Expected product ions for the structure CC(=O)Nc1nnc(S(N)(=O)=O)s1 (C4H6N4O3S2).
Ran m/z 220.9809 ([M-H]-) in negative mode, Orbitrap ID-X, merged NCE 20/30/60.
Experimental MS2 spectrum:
mz,intensity,formula
41.0141,14,
57.9752,47,
61.9702,21,NOS-
63.9620,8,O2S-
72.9861,2,
79.9808,23,H2NO2S-
83.0247,100,
142.0077,2,C4H4N3OS-
220.9804,60,C4H5N4O3S2-
